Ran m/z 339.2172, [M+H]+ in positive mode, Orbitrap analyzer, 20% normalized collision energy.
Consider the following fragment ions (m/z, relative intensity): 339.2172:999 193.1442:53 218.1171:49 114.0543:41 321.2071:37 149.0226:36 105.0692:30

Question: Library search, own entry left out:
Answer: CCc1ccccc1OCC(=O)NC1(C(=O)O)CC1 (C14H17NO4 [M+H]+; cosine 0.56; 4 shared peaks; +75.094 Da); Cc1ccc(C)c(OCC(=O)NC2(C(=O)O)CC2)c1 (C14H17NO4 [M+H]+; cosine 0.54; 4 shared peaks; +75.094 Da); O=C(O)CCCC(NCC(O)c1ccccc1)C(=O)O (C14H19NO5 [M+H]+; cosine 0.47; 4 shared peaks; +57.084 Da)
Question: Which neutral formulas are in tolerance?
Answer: C19H30O5 (+1.8 ppm), C20H26N4O (-2.2 ppm), C14H31ClN4O3 (+4.3 ppm), C13H31N4O4P (+4.8 ppm); 13 CHNOPSFCl formulas within 5 ppm
Question: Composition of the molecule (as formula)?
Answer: C20H26N4O
Question: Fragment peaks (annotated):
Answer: 321.2071 C20H25N4+, 193.1442 C10H17N4+, 105.0692 C8H9+
Question: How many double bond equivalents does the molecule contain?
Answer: 10
Question: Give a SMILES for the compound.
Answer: CCC(C(=O)NCc1nccc(N2CCCCC2)n1)c1ccccc1
